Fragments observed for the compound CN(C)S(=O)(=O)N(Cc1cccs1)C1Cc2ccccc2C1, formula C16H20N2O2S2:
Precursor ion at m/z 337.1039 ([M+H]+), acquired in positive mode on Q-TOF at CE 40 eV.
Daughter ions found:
[97.012, 1.000] [C5H5S+] [107.087, 0.127] [121.069, 0.529] [142.023, 0.118] [159.078, 0.183] [190.067, 0.129] [200.085, 0.340] [205.089, 0.248] [230.098, 0.222] [305.127, 0.152]
CCS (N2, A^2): 185.4
